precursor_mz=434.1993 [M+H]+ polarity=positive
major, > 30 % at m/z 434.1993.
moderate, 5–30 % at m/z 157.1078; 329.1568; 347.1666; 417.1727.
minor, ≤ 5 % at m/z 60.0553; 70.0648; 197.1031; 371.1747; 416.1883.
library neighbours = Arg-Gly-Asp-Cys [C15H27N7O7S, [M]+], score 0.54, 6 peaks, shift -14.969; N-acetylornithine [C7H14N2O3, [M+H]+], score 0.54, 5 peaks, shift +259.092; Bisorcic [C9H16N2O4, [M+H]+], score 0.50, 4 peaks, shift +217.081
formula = C15H27N7O8
neutral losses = H3N (ammonia) to 417.1727
smiles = C(=O)(NC(CO)C(=O)O)C(CC(=O)O)NC(=O)CNC(=O)C(N)CCCN=C(N)N
name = Arg-gly-asp-ser
instrument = Orbitrap ID-X
collision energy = NCE 20
